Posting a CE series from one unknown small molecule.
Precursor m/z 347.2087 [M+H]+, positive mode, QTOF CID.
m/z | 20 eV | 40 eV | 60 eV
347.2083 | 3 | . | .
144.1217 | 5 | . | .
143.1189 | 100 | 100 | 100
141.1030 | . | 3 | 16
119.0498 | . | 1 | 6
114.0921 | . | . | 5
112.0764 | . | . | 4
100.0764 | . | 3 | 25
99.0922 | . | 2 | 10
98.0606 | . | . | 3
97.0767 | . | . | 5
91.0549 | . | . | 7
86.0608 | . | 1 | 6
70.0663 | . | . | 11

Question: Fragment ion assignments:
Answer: 143.1189 C7H15N2O+; 141.1030 C7H13N2O+; 100.0764 C5H10NO+; 99.0922 C5H11N2+; 70.0663 C4H8N+
Question: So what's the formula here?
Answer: C18H26N4O3
Question: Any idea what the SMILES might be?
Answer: CCNC(=O)c1cccc(CNC(=O)N2CCN3CCOCC3C2)c1
